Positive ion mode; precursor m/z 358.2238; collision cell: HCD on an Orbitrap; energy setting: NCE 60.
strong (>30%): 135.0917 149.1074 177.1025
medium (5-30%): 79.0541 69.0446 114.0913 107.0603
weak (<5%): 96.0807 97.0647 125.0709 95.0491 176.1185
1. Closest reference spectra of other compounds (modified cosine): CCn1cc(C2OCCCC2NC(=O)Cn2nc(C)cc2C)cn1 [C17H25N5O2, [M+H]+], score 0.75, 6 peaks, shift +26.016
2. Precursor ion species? [M+H]+
3. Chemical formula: C19H27N5O2
4. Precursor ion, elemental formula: C19H28N5O2+
5. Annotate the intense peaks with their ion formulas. 177.1025 C10H13N2O+; 149.1074 C9H13N2+; 135.0917 C8H11N2+; 114.0913 C6H12NO+; 107.0603 C6H7N2+; 96.0807 C6H10N+; 79.0541 C6H7+; 69.0446 C3H5N2+
6. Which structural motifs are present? amide, alcohol, pyrazole
7. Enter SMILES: O=C(CCc1n[nH]c2c1CCCC2)NC1CC(Cn2cccn2)CC1O
